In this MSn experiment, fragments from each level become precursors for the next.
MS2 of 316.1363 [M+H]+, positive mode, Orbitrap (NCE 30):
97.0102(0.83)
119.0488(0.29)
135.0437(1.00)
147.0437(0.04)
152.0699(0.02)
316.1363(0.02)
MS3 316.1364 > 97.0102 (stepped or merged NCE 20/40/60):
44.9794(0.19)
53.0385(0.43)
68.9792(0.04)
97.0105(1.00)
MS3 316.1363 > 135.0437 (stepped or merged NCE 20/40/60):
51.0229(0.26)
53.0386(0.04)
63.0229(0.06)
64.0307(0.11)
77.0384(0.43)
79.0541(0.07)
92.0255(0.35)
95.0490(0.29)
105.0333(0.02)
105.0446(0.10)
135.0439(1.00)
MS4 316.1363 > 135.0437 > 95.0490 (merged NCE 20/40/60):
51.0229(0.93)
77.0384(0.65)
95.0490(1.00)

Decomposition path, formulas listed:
C18H22NO2S+ -(C13H17NO2)-> C5H5S+
1. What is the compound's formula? C18H21NO2S
2. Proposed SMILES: Cc1ccccc1C(=O)N(Cc1cccs1)C1CCOCC1
